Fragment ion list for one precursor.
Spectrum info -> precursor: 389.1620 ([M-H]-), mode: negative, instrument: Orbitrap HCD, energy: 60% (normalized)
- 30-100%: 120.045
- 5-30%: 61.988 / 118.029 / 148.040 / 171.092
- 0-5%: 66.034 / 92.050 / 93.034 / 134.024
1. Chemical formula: C22H22N4O3
2. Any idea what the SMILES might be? Cc1nn(CCNC(=O)Cn2c(=O)oc3ccccc32)c(C)c1-c1ccccc1
